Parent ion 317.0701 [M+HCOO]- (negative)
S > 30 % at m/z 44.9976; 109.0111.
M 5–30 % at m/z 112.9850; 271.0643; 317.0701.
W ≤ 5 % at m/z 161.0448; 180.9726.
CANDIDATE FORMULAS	C7H15Cl2FN6 (-0.1 ppm), C12H16O5S (+0.2 ppm), C15H13ClN2O (+0.9 ppm), C10H18F2O2S2 (+1.0 ppm), C13H12N4OS (-4.7 ppm); 15 CHNOPSFCl formulas within 5 ppm
FORMULA	C12H16O5S
RDBE	5
CLASS	Organosulfur compounds / Thioethers
SMILES	OCC1OC(Sc2ccccc2)C(O)C(O)C1O
NAME	Phenyl beta-D-thiogalactopyranoside
INSTRUMENT	Orbitrap ID-X
COLLISION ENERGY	NCE 15/20/60 merged
